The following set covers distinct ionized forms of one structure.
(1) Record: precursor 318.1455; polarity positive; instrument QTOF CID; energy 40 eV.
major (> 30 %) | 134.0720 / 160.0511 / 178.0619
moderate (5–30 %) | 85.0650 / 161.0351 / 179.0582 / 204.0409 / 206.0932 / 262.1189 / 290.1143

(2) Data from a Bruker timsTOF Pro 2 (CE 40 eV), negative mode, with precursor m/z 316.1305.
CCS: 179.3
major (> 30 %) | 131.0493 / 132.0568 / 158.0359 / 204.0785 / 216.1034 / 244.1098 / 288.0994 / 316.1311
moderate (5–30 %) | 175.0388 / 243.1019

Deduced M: 317.1382 from 318.1455 as [M+H]+, 317.1378 from 316.1305 as [M-H]-.
formula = C16H19N3O4
fragments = from the [M-H]- precursor, 288.0994 C14H14N3O4-, 244.1098 C13H14N3O2-, 204.0785 C10H10N3O2-, 158.0359 C8H4N3O-, 132.0568 C7H6N3-
smiles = c1cc(NC(=O)C2CCCCO2)cc2c(C(=O)OCC)cnn12
name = ethyl 5-(oxane-2-amido)pyrazolo[1,5-a]pyridine-3-carboxylate
